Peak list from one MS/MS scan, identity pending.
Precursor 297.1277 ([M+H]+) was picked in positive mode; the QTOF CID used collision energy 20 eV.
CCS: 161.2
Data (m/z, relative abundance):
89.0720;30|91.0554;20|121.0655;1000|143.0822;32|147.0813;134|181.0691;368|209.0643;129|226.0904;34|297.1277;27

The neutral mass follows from [M+H]+ as 297.1277 - 1.0073 = 296.1204 Da.
Mass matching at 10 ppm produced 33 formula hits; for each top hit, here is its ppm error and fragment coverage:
C14H20N2O3S +3.2 ppm, 97%
C8H21N6O2PS +6.7 ppm, 96%
C9H18F2N6OS -9.0 ppm, 86%
C11H16N6O4 -9.7 ppm, 88%
Fragment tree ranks C14H20N2O3S first (+3.2 ppm, RDBE 6).
My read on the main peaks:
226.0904 C11H16NO2S+, loss of C3H5NO
209.0643 C11H13O2S+, loss of C3H8N2O
181.0691 C10H13OS+, loss of C4H8N2O2
143.0822 C6H11N2O2+, loss of C8H10OS
121.0655 C8H9O+, loss of C6H12N2O2S
Substructure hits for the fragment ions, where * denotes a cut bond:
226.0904 *NC(=O)C(C)SCc1cccc(OC)c1
209.0643 *C(=O)C(C)SCc1cccc(OC)c1
181.0691 *C(C)SCc1cccc(OC)c1
143.0822 *C(C)C(=O)NC(=O)NCC
So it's CCNC(=O)NC(=O)C(C)SCc1cccc(OC)c1, which fits C14H20N2O3S.
Be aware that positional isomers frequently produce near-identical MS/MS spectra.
